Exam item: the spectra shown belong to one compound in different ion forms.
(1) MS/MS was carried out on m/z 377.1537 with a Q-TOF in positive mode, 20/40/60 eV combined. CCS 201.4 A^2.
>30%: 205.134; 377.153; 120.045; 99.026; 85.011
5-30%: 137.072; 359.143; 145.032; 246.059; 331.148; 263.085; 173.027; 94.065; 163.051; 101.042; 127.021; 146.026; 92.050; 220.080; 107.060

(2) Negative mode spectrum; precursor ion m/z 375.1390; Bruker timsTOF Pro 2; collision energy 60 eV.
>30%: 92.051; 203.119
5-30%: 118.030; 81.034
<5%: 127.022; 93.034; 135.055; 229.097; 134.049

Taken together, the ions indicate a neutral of 376.1464 from 377.1537 as [M+H]+, 376.1463 from 375.1390 as [M-H]-.
{"formula": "C19H24N2O4S", "fragments": "from the [M+H]+ precursor, 205.134 C12H17N2O+; 137.072 C7H9N2O+; 120.045 C7H6NO+; 99.026 C5H7S+; 85.011 C4H5S+", "smiles": "O=C(CC1(C(=O)O)CCSC1)Nc1ccc(C(=O)NC2CCCC2)cc1"}
